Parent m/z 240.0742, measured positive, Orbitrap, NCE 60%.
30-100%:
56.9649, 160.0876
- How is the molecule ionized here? [M+Na]+
- Which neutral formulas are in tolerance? C11H11N3O2 (-0.7 ppm), C8H15ClF3N (+2.2 ppm), C6H12ClN7 (+3.3 ppm), C6H14F3N3S (-4.9 ppm)
- Molecular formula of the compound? C11H11N3O2
- Which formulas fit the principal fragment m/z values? 160.0876 C9H10N3+
- Give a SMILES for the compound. Cc1ccc(-n2nnc(C(=O)O)c2C)cc1
